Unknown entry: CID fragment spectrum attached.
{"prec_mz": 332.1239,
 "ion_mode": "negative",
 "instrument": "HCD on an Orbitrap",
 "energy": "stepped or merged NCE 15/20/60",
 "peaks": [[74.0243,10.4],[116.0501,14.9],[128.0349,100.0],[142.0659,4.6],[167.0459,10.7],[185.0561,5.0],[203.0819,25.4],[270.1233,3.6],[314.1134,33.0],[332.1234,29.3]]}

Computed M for [M-H]-: 332.1239 + 1.0073 = 333.1312
Within 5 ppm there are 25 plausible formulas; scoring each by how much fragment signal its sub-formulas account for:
C11H20ClN7O3 -1.3 ppm, 86%
C14H21F2N3O2S -3.2 ppm, 98%
C16H19N3O5 -3.9 ppm, 100%
Best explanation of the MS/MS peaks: C16H19N3O5 (-3.9 ppm, RDBE 9).
Interpreting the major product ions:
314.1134 C16H16N3O4-, loss of water (H2O)
203.0819 C11H11N2O2-, loss of pyroglutamic acid (C5H7NO3)
167.0459 C7H7N2O3-, loss of C9H11NO2
128.0349 C5H6NO3-, loss of C11H12N2O2
116.0501 C8H6N-, loss of C8H12N2O5
Compound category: Carboxylic acids and derivatives / Amino acids, peptides, and analogues
Pretty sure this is Bestim, C16H19N3O5, SMILES NC(CCC(=O)NC(Cc1c[nH]c2ccccc12)C(=O)O)C(=O)O.
Record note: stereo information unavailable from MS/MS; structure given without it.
